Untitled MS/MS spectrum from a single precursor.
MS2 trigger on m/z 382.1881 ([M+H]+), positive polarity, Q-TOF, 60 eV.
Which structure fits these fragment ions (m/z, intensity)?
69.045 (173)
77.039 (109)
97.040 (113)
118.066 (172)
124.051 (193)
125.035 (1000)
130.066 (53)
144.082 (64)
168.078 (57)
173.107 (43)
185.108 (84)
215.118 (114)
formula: C20H23N5O3
smiles: Cc1nn(-c2ccccc2)c(C)c1C1COCCN1C(=O)c1cn(C)c(=O)[nH]1
